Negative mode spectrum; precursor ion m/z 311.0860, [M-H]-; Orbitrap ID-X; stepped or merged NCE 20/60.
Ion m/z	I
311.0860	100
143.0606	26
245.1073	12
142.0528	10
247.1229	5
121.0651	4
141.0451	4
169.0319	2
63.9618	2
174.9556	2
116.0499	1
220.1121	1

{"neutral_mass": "312.0932", "formula": "C17H16N2O2S", "rdbe": "11", "groups": "aniline nitrogen, sulfonamide, benzene ring, pyridine", "smiles": "O=S(=O)(Nc1cnc2ccccc2c1)c1ccc(C)c(C)c1"}
